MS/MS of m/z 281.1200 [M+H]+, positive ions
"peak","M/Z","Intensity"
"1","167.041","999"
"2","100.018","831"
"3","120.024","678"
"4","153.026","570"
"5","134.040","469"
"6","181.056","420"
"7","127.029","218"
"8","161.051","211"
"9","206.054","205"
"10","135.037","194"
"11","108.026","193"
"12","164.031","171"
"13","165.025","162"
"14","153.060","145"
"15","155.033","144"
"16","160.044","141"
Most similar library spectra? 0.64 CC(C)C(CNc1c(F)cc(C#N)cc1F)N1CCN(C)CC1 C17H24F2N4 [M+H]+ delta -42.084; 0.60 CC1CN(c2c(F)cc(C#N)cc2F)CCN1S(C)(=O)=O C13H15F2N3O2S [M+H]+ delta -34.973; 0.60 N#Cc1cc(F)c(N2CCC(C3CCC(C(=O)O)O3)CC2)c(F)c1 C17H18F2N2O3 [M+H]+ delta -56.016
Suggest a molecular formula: C13H14F2N4O
Identify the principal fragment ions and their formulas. 167.041 C8H5F2N2+, 153.026 C7H3F2N2+, 134.040 C8H5FN+, 120.024 C7H3FN+, 100.018 C7H2N+
Unsaturation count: 8
Candidate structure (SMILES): N#Cc1cc(F)c(N2CCCN(C(N)=O)CC2)c(F)c1
Which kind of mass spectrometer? Bruker timsTOF Pro 2
Collision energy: 60 eV
CCS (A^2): 188.1
